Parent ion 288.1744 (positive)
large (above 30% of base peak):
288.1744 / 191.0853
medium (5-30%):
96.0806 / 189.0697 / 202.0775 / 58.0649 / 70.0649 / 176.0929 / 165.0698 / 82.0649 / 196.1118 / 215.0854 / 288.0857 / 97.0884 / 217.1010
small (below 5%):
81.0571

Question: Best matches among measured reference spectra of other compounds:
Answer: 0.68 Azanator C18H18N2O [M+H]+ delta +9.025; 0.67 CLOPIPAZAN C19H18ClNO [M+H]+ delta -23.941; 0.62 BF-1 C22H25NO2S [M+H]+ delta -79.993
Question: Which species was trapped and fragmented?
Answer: [M+H]+
Question: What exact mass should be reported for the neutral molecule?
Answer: 287.1674
Question: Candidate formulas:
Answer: C13H22F5N (-0.4 ppm), C21H21N (-1.0 ppm), C13H25N3O2S (+1.3 ppm), C8H20F3N7O (-3.5 ppm); 6 CHNOPSFCl formulas within 5 ppm
Question: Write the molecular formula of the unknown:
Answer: C21H21N
Question: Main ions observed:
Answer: 191.0853 C15H11+; 189.0697 C15H9+; 96.0806 C6H10N+
Question: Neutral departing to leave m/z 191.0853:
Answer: C6H11N
Question: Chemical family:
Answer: Dibenzocycloheptenes
Question: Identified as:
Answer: Cyproheptadine
Question: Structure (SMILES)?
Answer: CN1CCC(=C2c3ccccc3C=Cc3ccccc32)CC1
Question: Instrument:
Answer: Orbitrap ID-X, MSn scans merged into one pseudo-MS2
Question: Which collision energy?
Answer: merged NCE 20/40/45/60
